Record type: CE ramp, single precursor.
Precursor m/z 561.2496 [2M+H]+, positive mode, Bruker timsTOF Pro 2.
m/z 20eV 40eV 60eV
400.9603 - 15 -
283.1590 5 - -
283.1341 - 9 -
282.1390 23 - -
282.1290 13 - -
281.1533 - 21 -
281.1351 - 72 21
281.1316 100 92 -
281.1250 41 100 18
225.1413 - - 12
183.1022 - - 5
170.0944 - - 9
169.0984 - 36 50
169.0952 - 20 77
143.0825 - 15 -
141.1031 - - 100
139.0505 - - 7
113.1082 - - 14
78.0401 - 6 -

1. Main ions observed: 169.0952 C8H13N2O2+; 143.0825 C6H11N2O2+; 141.1031 C7H13N2O+; 113.1082 C6H13N2+
2. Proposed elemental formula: C14H17FN2O3
3. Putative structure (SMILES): CCN1CCN(CCOc2ccc(F)cc2)C(=O)C1=O
